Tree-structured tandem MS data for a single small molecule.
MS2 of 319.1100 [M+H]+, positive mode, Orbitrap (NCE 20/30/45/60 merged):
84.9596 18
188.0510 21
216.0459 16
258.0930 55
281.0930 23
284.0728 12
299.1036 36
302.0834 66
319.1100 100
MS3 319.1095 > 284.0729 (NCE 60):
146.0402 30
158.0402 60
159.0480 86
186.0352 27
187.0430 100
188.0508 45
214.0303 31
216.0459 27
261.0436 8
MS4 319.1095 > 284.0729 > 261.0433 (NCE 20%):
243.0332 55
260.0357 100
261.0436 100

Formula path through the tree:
C16H16FN2O4+ -(H5NO)-> C16H11FNO3+ -(FH4)-> C16H7NO3+
Which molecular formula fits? C16H15FN2O4
Resolved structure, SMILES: O1CC(C)n2cc(C(=O)O)c(=O)c3cc(F)c(C4(N)CC4)c1c32
Any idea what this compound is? Pazufloxacin
